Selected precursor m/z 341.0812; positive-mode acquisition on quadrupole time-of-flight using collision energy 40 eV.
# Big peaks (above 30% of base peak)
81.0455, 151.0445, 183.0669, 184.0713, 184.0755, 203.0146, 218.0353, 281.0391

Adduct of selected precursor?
[M+H]+
Ion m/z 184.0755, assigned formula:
C12H10NO+
Elemental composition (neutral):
C17H13ClN4O2
From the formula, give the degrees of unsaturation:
13
Canonical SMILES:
COc1ccc(-c2ccc(NC(=O)c3ccnnc3)nc2)cc1Cl
